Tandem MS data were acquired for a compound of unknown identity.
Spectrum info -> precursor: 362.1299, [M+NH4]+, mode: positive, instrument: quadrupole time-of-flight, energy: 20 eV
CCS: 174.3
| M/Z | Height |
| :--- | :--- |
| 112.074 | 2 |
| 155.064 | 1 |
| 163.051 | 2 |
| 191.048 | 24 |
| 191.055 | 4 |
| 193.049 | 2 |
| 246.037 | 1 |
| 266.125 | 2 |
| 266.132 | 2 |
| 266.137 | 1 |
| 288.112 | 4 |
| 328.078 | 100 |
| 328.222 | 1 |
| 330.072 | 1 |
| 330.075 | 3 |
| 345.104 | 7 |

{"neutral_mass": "344.0955", "formula": "C13H17FN4O4S", "rdbe": "7", "groups": "amide; sulfonamide; benzene ring; piperidine; aryl fluoride", "smiles": "NC(=O)c1cc(NC(=O)C2CCN(S(N)(=O)=O)CC2)ccc1F"}
